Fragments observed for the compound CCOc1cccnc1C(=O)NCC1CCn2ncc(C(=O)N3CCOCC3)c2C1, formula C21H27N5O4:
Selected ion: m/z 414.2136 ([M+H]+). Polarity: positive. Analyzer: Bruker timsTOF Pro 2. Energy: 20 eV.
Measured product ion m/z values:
strong (>30%): 327.146 [C17H19N4O3+] 414.214 [C21H28N5O4+]
medium (5-30%): 179.083 [C9H11N2O2+] 283.157 [C16H19N4O+]
CCS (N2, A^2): 192.7
